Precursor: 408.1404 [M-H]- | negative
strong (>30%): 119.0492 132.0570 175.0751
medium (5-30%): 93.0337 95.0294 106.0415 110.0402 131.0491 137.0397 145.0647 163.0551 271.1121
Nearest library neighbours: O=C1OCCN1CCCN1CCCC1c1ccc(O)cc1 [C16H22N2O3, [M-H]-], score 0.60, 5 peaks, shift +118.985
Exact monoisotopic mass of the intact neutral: 409.1489
Proposed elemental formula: C24H21F2NO3
Based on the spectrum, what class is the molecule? Beta lactams
Structure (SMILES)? O=C1C(CCC(O)c2ccc(F)cc2)C(c2ccc(O)cc2)N1c1ccc(F)cc1
What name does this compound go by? 1-(4-Fluorophenyl)-3-(3-(4-fluorophenyl)-3-hydroxypropyl)-4-(4-hydroxyphenyl)azetidin-2-one
Which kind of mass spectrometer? Orbitrap ID-X
CE: NCE 60
